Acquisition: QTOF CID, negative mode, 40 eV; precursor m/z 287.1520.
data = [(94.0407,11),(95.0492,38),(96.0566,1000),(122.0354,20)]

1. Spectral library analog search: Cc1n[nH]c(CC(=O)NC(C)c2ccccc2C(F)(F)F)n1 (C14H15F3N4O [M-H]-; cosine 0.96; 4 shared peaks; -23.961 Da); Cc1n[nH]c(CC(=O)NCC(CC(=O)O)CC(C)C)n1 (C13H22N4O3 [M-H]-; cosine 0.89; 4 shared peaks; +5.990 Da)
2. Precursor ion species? [M-H]-
3. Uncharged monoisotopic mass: 288.1586
4. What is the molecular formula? C15H20N4O2
5. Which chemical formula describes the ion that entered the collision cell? C15H19N4O2-
6. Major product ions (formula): 96.0566 C4H6N3-, 95.0492 C6H7O-
7. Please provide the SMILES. CCOc1cccc(C(C)NC(=O)Cc2nc(C)n[nH]2)c1
